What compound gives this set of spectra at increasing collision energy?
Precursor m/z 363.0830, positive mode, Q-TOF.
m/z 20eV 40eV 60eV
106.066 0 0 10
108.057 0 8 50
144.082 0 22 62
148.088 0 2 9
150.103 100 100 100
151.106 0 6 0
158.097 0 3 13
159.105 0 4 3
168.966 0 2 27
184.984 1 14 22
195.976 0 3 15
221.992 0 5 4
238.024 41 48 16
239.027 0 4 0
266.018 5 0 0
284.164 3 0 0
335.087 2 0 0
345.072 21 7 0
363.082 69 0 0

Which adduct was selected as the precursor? [M+H]+
Q: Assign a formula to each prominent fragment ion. 345.072 C16H18BrN4+, 238.024 C11H13BrN+, 195.976 C8H7BrN+, 184.984 C7H8BrN+, 168.966 C7H6Br+, 158.097 C11H12N+, 150.103 C8H12N3+, 144.082 C10H10N+
Predicted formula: C16H19BrN4O
Structure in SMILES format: Cc1cc(NC2CCCN(c3cnn(C)c3)C2=O)ccc1Br
Name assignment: 3-[(4-bromo-3-methylphenyl)amino]-1-(1-methyl-1H-pyrazol-4-yl)piperidin-2-one
